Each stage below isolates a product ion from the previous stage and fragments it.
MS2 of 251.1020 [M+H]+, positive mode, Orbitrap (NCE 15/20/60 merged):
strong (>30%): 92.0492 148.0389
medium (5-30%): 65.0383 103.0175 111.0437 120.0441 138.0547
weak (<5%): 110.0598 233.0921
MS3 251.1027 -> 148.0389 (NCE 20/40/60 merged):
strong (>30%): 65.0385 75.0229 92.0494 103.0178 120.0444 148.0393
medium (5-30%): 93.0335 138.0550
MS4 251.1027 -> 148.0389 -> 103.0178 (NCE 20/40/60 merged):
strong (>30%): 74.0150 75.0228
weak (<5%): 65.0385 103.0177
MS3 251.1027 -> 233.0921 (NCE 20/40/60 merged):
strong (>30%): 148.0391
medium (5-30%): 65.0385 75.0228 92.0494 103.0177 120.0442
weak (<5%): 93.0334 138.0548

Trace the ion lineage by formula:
C12H15N2O4+ -(C4H9NO2)-> C8H6NO2+ -(CH3NO)-> C7H3O+
C12H15N2O4+ -(H2O)-> C12H13N2O3+
So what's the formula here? C12H14N2O4
Proposed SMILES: NC(=O)c1cccc(C(=O)NCCCC(=O)O)c1
